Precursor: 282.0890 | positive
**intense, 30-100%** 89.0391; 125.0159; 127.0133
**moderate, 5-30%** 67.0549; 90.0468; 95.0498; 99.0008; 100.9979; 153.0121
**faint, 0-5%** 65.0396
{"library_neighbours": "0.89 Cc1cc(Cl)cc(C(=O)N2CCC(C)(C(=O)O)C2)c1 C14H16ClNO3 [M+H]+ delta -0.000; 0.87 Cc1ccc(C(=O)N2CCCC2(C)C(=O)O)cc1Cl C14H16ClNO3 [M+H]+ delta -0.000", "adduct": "[M+H]+", "formula": "C14H16ClNO3", "precursor_ion": "C14H17ClNO3+", "name": "2-(3-chloro-5-methylbenzamido)cyclopentane-1-carboxylic acid", "smiles": "Cc1cc(Cl)cc(C(=O)NC2CCCC2C(=O)O)c1", "instrument": "Bruker timsTOF Pro 2", "collision_energy": "60 eV", "ccs": "165.5"}
